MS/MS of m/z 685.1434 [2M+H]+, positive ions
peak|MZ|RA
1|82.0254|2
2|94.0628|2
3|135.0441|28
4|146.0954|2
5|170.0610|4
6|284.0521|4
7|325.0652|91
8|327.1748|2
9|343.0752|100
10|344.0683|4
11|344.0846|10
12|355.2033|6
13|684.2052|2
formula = C17H14N2O4S
rdbe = 12
smiles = O=C1CSc2ccc(C(=O)NCc3cccc(C(=O)O)c3)cc2N1
instrument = Bruker timsTOF Pro 2
collision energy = 20/40/60 eV combined
ccs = 265.2
